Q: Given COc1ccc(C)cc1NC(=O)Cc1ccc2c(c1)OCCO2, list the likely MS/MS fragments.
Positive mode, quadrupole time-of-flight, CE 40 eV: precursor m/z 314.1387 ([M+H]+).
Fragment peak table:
	77.039|0.04
	91.054|0.02
	93.070|0.02
	105.034|0.02
	106.065|0.02
	121.065|0.06
	122.062|0.02
	123.045|0.06
	123.068|0.37
	138.092|0.35
	149.060|1.00
